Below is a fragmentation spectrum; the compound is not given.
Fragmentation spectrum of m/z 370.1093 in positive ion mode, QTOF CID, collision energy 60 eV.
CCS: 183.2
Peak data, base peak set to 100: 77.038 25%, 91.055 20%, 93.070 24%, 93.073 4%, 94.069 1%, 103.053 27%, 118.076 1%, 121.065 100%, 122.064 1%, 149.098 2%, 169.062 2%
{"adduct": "[M+Na]+", "neutral_mass": "347.1191", "diagnostic_ions": "91.055 = benzyl/tropylium; 77.038 = phenyl", "formula": "C18H21NO4S", "rdbe": "9", "groups": "amide, benzene ring", "smiles": "CCOc1ccc(C(C)NC(=O)c2ccccc2S(C)(=O)=O)cc1"}
